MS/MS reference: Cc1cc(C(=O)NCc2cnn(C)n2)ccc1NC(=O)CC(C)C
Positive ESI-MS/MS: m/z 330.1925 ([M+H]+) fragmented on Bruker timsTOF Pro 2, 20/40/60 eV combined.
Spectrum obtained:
77.0390, int 5
79.0547, int 7
106.0656, int 21
134.0604, int 100
135.0444, int 4
218.1182, int 99
CCS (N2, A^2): 266.2
